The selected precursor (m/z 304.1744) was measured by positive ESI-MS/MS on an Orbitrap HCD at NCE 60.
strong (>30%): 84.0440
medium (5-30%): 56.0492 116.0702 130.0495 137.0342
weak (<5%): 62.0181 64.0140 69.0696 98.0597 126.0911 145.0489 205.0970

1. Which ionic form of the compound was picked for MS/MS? [M+H]+
2. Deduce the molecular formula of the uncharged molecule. C14H25NO6
3. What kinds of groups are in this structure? ester; methoxy; carbamate
4. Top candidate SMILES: COC(=O)CCC(NC(=O)OC(C)C)C(=O)OC(C)(C)C
